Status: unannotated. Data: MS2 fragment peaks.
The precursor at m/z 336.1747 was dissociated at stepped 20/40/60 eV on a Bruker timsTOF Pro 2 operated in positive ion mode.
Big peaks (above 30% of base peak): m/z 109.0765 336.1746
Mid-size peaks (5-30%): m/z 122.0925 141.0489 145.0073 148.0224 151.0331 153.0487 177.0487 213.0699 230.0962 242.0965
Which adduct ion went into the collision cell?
[M+H]+
Annotated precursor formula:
C17H26N3O2S+
Major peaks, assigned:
242.0965 C10H16N3O2S+; 177.0487 C9H9N2S+; 153.0487 C7H9N2S+; 151.0331 C7H7N2S+; 148.0224 C8H6NS+; 145.0073 C4H5N2O2S+; 141.0489 C6H9N2S+; 109.0765 C6H9N2+
m/z 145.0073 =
C4H5N2O2S+
Best-fit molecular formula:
C17H25N3O2S
Annotated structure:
O=S(=O)(c1cn(C)nc1C1CCCC1)N1CC2C3CCC(C3)C21
